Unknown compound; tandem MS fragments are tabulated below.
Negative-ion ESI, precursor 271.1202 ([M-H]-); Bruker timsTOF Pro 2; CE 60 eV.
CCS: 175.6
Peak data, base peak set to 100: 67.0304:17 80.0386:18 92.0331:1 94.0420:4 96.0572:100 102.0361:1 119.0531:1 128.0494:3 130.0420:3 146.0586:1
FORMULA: C14H16N4O2
SMILES: O=C(NCc1cc[nH]n1)NC1c2ccccc2CC1O
NAME: 3-[(1R,2S)-2-hydroxy-2,3-dihydro-1H-inden-1-yl]-1-[(1H-pyrazol-3-yl)methyl]urea
